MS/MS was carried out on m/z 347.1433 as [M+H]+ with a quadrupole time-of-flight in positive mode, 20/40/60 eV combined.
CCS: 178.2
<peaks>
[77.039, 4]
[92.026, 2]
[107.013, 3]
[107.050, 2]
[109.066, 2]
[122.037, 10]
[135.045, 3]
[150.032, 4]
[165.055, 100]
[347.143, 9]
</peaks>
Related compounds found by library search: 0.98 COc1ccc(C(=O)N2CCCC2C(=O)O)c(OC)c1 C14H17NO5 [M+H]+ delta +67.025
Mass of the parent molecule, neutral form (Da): 346.1351
Formulas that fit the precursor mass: C15H20F6O2 (-2.1 ppm), C18H22N2O3S (+2.6 ppm), C19H23O4P (+7.6 ppm); 79 CHNOPSFCl formulas within 10 ppm
Give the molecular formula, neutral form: C18H22N2O3S
What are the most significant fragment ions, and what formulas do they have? 165.055 C9H9O3+, 122.037 C7H6O2+, 77.039 C6H5+
Compound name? 1-(2,4-dimethoxybenzoyl)-3-(4-methyl-1,3-thiazol-2-yl)piperidine
Give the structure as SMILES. COc1ccc(C(=O)N2CCCC(c3nc(C)cs3)C2)c(OC)c1
